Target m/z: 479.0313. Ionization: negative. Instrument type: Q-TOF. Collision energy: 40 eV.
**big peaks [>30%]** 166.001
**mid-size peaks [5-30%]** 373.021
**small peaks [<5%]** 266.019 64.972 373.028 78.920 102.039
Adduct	[M+HCOO]-
Formula	C16H23BrN2O3S2
Smiles	O=S(=O)(CCNC(=O)C(C)(C)c1cccc(Br)c1)N1CCSCC1
